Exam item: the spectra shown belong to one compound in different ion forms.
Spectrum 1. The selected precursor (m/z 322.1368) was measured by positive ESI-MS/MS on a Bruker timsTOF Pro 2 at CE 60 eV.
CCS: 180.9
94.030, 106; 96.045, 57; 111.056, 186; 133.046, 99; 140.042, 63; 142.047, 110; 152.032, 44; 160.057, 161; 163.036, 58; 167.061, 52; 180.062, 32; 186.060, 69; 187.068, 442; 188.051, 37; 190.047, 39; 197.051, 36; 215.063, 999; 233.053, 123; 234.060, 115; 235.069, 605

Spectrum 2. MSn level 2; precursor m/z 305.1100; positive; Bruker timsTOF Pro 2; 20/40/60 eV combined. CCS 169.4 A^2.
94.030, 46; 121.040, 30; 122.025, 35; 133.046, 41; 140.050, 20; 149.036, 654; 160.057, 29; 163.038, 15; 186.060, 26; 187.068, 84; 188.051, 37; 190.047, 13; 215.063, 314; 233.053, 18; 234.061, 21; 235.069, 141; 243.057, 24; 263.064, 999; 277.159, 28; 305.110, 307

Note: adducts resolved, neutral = 321.1295 from 322.1368 as [M+H]+; 321.1293 from 305.1100 as [M+H-NH3]+.
MolecularFormula: C16H17F2N3O2. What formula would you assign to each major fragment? from the [M+H]+ precursor, 235.069 C12H9F2N2O+; 234.060 C12H8F2N2O+; 233.053 C12H7F2N2O+; 187.068 C8H9F2N2O+; 142.047 C7H6F2N+. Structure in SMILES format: CCCOc1cncc(NC(=O)C(N)c2ccc(F)cc2F)c1.
